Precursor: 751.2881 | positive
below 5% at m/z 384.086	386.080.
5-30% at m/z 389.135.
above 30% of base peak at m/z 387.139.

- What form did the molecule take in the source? [2M+Na]+
- What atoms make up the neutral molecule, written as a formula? C15H28N2O4S2
- Instrument: Bruker timsTOF Pro 2
- Collision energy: 40 eV
- Collision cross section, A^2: 265.4
